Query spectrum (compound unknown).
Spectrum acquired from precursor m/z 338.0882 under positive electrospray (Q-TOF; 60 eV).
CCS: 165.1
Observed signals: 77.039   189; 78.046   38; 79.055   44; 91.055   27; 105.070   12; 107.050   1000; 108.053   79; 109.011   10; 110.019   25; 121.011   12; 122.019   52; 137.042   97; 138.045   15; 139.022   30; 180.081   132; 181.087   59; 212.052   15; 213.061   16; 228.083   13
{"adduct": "[M+H]+", "formula": "C16H19NO3S2", "groups": "aniline nitrogen, benzene ring", "smiles": "CCS(=O)(=O)c1ccccc1NCc1ccc(S(C)=O)cc1"}
